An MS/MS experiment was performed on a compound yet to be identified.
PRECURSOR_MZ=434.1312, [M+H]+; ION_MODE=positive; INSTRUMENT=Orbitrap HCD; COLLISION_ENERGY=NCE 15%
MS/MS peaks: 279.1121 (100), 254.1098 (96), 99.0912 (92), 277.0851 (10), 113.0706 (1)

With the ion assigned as [M+H]+, the free molecule has mass 434.1312 - 1.0073 = 433.1239.
Formula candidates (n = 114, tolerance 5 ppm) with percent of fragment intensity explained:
C24H17F2N3O3 +0.3 ppm, 100%
C19H23N5O3S2 -0.7 ppm, 100%
C18H19N5O8 +1.3 ppm, 100%
C19H18ClF2N7O +2.3 ppm, 100%
Fragment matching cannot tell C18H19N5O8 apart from C19H18ClF2N7O; the correct formula is C19H18ClF2N7O (+2.3 ppm, RDBE 13).
Subformula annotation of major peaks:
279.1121 C12H16ClN6+, loss of C7H3F2NO
254.1098 C12H14F2N3O+, loss of C7H5ClN4
99.0912 C5H11N2+, loss of C14H8ClF2N5O
Annotation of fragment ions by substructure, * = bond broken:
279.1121 *N1CCN(Cc2nnnn2-c2ccc(Cl)cc2)CC1
254.1098 *CN1CCN(C(=O)Nc2c(F)cccc2F)CC1
99.0912 *CN1CCN(*)CC1
Candidate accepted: O=C(Nc1c(F)cccc1F)N1CCN(Cc2nnnn2-c2ccc(Cl)cc2)CC1, C19H18ClF2N7O.
